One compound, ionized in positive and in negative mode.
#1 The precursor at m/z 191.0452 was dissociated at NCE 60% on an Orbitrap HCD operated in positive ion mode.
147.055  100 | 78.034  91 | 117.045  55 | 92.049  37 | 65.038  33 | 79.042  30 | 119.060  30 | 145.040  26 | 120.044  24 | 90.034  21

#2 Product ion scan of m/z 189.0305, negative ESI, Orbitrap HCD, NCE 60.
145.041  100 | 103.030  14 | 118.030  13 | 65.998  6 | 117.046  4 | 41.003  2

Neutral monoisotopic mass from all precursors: 190.0379 from 191.0452 as [M+H]+, 190.0378 from 189.0305 as [M-H]-.
formula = C9H6N2O3
fragments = from the [M+H]+ precursor, 147.055 C8H7N2O+; 145.040 C8H5N2O+; 119.060 C7H7N2+; 117.045 C7H5N2+
class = Organoheterocyclic compounds > Diazanaphthalenes
name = 4-HYDROXY-1,6-NAPHTHYRIDINE-3-CARBOXYLIC ACID
smiles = O=C(O)c1c[nH]c2ccncc2c1=O
